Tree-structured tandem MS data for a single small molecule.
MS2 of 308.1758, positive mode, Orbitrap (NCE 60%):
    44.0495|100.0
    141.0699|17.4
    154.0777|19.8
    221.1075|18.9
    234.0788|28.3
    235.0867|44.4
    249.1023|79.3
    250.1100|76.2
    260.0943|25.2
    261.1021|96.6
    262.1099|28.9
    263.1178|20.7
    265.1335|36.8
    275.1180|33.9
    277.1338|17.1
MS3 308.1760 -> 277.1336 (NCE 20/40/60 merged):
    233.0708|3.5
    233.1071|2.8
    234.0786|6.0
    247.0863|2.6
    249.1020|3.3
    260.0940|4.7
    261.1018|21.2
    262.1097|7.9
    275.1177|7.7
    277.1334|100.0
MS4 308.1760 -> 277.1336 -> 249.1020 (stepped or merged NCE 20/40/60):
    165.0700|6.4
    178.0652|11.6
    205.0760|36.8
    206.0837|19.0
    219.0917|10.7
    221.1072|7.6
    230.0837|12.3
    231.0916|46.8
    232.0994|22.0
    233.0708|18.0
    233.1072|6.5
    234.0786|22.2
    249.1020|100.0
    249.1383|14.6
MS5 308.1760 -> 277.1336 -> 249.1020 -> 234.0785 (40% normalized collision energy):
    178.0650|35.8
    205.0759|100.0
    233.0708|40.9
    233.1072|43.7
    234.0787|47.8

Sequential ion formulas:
C19H22N3O+ -(CH5N)-> C18H17N2O+ -(C2H4)-> C16H13N2O+ -(CH3)-> C15H10N2O+
1. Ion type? [M+H]+
2. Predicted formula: C19H21N3O
3. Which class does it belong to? Benzazepines
4. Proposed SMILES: CN1CCC(=C2c3ccccc3CCn3c(C=O)cnc32)CC1
5. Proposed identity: Alcaftadine
